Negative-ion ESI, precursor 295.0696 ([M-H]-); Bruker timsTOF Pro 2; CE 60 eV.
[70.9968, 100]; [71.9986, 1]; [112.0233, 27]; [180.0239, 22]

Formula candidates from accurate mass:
C6H15F3N4O4S (+0.9 ppm), C12H16N4OS2 (+1.1 ppm), C20H9FN2 (+6.4 ppm), C8H13F5N2O4 (-9.0 ppm); 53 CHNOPSFCl formulas within 10 ppm
Assigned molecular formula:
C12H16N4OS2
Which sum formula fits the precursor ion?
C12H15N4OS2-
Key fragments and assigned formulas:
112.0233 C5H6NS-
Tentative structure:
Cc1nc(C)c(C(=O)Nc2nnc(CC(C)C)s2)s1
Any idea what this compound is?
2,4-dimethyl-N-[5-(2-methylpropyl)-1,3,4-thiadiazol-2-yl]-1,3-thiazole-5-carboxamide
